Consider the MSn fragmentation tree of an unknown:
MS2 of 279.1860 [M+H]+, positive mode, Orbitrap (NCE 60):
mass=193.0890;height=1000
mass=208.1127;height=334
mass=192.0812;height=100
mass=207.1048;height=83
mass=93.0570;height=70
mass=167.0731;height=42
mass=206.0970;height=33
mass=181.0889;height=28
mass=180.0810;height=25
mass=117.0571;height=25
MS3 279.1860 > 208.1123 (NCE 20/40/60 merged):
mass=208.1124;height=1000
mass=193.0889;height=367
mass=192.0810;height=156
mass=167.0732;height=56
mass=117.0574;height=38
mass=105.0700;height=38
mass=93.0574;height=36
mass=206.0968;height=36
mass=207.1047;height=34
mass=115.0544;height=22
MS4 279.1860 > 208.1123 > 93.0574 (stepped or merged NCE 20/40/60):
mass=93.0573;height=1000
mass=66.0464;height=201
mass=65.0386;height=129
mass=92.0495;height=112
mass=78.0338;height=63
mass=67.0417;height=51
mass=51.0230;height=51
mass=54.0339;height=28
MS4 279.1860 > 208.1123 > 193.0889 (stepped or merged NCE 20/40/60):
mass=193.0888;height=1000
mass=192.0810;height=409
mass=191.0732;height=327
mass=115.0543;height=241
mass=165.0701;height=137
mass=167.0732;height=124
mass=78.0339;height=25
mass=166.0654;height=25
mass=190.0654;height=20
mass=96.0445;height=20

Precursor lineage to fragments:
C19H23N2+ -(C4H9N)-> C15H14N+ -(CH3)-> C14H11N+
FORMULA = C19H22N2
CLASS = Benzenoids > Benzene and substituted derivatives > Styrenes
SMILES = C(=CCN1CCCC1)(c1ccc(C)cc1)c1ccccn1
NAME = triprolidine
